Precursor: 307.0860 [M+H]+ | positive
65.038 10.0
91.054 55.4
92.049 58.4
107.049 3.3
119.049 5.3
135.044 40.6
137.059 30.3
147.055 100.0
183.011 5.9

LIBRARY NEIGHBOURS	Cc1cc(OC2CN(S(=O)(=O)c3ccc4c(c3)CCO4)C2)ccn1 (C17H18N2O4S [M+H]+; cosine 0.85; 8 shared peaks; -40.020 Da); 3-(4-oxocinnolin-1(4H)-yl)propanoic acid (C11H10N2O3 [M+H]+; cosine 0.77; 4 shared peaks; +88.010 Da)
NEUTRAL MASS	306.0787
FORMULA	C13H14N4O3S
DIAGNOSTIC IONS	91.054 = benzyl/tropylium
SMILES	O=S(=O)(c1ccc2c(c1)CCO2)N1CC(n2nccn2)C1
INSTRUMENT	Orbitrap ID-X
COLLISION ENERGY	60% (normalized)
